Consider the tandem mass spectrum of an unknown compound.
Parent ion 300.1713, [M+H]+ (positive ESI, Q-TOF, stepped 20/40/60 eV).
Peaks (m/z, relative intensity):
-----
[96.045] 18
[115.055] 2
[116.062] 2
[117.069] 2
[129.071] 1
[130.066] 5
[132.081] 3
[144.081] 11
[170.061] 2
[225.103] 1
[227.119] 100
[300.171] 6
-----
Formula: C17H21N3O2
Smiles: CCNC(=O)C1Cc2ccccc2CN1Cc1cc(C)no1
